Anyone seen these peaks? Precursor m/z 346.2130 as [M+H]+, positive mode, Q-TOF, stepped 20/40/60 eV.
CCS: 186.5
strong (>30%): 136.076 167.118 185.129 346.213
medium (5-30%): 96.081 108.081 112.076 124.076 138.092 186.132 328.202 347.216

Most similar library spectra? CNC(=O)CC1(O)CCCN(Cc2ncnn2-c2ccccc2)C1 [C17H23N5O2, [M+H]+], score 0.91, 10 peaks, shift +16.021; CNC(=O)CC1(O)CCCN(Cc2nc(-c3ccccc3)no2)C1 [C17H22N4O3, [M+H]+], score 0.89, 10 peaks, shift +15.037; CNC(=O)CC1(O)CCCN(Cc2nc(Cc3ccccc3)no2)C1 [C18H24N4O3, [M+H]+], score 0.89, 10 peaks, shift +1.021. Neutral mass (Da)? 345.2052. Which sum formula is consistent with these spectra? C19H27N3O3. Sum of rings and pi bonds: 8. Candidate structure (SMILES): CNC(=O)CC1(O)CCCN(CC(=O)N2CCCc3ccccc32)C1.
